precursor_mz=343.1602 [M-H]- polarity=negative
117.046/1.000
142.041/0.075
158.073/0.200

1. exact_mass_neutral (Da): 344.1671
2. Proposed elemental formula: C18H24N4OS
3. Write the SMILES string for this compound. CC1CCN(C(=O)C(C)SCc2nc(N)c3ccccc3n2)CC1
4. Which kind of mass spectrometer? Bruker timsTOF Pro 2
5. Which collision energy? 60 eV
6. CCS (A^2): 179.9
